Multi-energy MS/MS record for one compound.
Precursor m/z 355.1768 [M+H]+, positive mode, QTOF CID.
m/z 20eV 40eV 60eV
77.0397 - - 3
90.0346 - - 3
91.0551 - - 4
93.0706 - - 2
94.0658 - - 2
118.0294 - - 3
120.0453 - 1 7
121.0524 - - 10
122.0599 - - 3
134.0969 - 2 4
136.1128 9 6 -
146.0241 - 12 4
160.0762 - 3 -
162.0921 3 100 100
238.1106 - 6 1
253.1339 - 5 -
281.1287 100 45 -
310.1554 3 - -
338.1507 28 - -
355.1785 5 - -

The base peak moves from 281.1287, C17H17N2O2+, at the lowest energy to 162.0921, C10H12NO+, at the highest.
1. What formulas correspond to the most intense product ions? 338.1507 C19H20N3O3+; 281.1287 C17H17N2O2+; 162.0921 C10H12NO+; 146.0241 C8H4NO2+
2. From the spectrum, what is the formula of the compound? C19H22N4O3
3. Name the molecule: N-{3-[(carbamoylmethyl)carbamoyl]phenyl}-1-cyclopropyl-2,5-dimethyl-1H-pyrrole-3-carboxamide
4. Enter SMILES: Cc1cc(C(=O)Nc2cccc(C(=O)NCC(N)=O)c2)c(C)n1C1CC1
